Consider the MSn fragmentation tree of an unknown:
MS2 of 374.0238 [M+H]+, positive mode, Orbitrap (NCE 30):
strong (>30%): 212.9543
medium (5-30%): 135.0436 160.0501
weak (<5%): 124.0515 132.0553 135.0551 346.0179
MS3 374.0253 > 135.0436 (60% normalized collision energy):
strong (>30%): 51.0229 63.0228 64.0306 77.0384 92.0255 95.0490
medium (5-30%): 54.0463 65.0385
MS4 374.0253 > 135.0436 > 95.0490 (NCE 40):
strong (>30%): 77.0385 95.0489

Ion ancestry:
C15H13BrN5O2+ -(C7H6BrN5)-> C8H7O2+ -(C2O)-> C6H7O+
Suggest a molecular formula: C15H12BrN5O2. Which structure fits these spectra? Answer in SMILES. COc1ccc(Br)c(C(=O)Nc2cccc(-c3nn[nH]n3)c2)c1. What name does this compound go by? 2-bromo-5-methoxy-N-[3-(1H-1,2,3,4-tetrazol-5-yl)phenyl]benzamide.
